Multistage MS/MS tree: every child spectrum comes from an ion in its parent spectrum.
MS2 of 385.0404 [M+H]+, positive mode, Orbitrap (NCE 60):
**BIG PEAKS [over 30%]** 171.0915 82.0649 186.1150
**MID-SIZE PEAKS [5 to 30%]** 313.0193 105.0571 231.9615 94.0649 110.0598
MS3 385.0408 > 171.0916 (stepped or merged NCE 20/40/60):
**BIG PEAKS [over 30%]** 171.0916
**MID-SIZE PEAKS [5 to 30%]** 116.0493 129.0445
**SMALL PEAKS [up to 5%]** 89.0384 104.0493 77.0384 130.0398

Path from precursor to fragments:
C15H18IN2O2+ -(C4H7IO2)-> C11H11N2+
FORMULA	C15H17IN2O2
SMILES	O=C1C(N2CCOCC2)=CCCN1c1ccc(I)cc1
NAME	1-(4-Iodophenyl)-3-morpholino-5,6-dihydropyridin-2(1H)-one
